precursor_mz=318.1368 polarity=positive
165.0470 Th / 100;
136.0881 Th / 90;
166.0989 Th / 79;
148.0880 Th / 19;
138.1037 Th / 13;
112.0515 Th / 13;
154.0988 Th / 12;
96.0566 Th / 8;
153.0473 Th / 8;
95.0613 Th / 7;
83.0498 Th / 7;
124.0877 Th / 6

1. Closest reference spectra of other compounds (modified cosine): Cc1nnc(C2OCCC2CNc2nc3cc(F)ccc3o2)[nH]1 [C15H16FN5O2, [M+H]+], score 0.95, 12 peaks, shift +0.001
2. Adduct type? [M+H]+
3. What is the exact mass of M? 317.1288
4. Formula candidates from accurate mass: C15H16FN5O2 (+2.3 ppm), C9H18F3N5O4 (-4.9 ppm), C15H25ClNO2P (-5.1 ppm), C11H22ClF2N3O3 (-7.1 ppm), C12H22F3NO3S (+7.2 ppm); 44 CHNOPSFCl formulas within 10 ppm
5. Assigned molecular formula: C15H16FN5O2
6. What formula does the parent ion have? C15H17FN5O2+
7. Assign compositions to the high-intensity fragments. 165.0470 C8H6FN2O+, 153.0473 C7H6FN2O+, 83.0498 C5H7O+
8. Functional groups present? benzene ring; aryl fluoride
9. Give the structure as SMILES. c12oc(NCC3CCOC3c3nnc(C)[nH]3)nc1cccc2F
10. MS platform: Bruker timsTOF Pro 2
11. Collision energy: 40 eV
12. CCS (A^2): 169.7
